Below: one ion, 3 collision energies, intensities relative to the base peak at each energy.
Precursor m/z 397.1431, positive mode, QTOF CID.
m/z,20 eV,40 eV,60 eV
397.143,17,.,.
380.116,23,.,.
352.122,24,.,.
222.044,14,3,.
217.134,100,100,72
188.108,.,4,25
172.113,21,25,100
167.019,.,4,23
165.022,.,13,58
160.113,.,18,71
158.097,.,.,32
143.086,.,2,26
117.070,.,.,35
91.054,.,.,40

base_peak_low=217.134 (C13H17N2O+); base_peak_high=172.113 (C12H14N+)
{"adduct": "[M+H]+", "fragments": "380.116 C21H19ClN3O2+, 352.122 C20H19ClN3O+, 222.044 C10H9ClN3O+, 217.134 C13H17N2O+, 188.108 C12H14NO+, 172.113 C12H14N+, 165.022 C8H6ClN2+, 160.113 C11H14N+", "formula": "C21H21ClN4O2", "smiles": "NC(=O)C1(c2ccccc2)CCN(Cc2nc(-c3cccc(Cl)c3)no2)CC1"}
